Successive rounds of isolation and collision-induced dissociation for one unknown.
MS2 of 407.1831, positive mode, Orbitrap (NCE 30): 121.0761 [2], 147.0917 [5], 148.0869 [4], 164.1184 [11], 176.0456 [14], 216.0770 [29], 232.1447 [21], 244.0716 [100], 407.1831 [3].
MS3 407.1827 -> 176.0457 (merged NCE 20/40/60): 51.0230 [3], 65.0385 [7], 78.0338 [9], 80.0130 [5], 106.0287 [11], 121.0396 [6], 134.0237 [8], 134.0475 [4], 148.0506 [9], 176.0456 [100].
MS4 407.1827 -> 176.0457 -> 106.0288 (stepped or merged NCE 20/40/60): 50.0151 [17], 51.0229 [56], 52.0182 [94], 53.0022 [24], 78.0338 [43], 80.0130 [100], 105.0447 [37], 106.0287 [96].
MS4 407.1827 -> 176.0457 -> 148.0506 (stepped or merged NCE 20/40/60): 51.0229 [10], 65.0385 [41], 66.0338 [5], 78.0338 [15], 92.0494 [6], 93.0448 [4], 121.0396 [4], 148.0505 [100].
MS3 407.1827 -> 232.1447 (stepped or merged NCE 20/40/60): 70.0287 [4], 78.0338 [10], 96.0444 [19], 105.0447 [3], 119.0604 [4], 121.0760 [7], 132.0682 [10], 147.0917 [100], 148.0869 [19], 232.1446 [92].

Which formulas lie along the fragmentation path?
C21H23N6O3+ -(C13H17N3O)-> C8H6N3O2+ -(C2H2N2O)-> C6H4NO+
C21H23N6O3+ -(C13H17N3O)-> C8H6N3O2+ -(CO)-> C7H6N3O+
C21H23N6O3+ -(C8H5N3O2)-> C13H18N3O+
{"adduct": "[M+H]+", "formula": "C21H22N6O3", "smiles": "O=C(CCCn1ncn2c(cc3occc32)c1=O)N1CCN(c2ccccn2)CC1", "name": "7-{4-OXO-4-[4-(2-PYRIDYL)PIPERAZINO]BUTYL}FURO[2',3':4,5]PYRROLO[1,2-D][1,2,4]TRIAZIN-8(7H)-ONE"}
